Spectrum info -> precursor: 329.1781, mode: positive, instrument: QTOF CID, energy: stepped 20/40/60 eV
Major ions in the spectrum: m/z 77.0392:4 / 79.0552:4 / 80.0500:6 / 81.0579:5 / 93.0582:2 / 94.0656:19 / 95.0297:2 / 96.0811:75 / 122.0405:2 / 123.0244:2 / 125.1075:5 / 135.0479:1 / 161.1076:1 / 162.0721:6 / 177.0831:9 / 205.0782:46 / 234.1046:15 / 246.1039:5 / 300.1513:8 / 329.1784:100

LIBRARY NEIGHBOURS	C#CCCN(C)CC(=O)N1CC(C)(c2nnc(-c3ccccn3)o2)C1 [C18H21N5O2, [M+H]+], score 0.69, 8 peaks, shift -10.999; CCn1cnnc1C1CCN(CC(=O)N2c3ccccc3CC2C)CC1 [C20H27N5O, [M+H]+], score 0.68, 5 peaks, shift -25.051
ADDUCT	[M+H]+
FORMULA	C18H21FN4O
FRAGMENTS	300.1513 C17H19FN3O+, 246.1039 C13H13FN3O+, 234.1046 C12H13FN3O+, 205.0782 C11H10FN2O+, 177.0831 C10H10FN2+, 96.0811 C6H10N+, 94.0656 C6H8N+, 80.0500 C5H6N+
GROUPS	secondary amine, tertiary amine, benzene ring, piperidine, pyrrolidine, aryl fluoride
SMILES	CC1(c2nnc(-c3cccc(F)c3)o2)CN(CC23CNCC2C3)C1
